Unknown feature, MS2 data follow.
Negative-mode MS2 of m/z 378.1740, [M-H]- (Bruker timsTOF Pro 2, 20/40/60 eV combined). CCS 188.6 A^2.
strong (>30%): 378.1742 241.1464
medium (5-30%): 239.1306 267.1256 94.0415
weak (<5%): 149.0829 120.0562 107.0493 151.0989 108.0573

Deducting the [M-H]- adduct from the precursor gives 378.1740 + 1.0073 = 379.1813 Da.
64 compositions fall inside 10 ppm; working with C21H22FN5O (+1.2 ppm; RDBE 13).
The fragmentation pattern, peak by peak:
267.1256 C15H15N4O-, loss of C6H6FN
241.1464 C14H17N4-, loss of C7H4FNO
239.1306 C14H15N4-, loss of C7H6FNO
149.0829 C7H9N4-, loss of C14H12FNO
94.0415 C4H4N3-, loss of C17H17FN2O
Parts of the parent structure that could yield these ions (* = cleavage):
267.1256 *C(=O)C(c1ccccc1)N1CCC(c2nnc[nH]2)CC1
241.1464 *C(c1ccccc1)N1CCC(c2nnc[nH]2)CC1
239.1306 *C(c1ccccc1)N1CCC(c2nnc[nH]2)CC1
149.0829 *N1CCC(c2nnc[nH]2)CC1
Assigned: N-(4-fluorophenyl)-2-phenyl-2-[4-(4H-1,2,4-triazol-3-yl)piperidin-1-yl]acetamide / C21H22FN5O / O=C(Nc1ccc(F)cc1)C(c1ccccc1)N1CCC(c2nnc[nH]2)CC1
Stereo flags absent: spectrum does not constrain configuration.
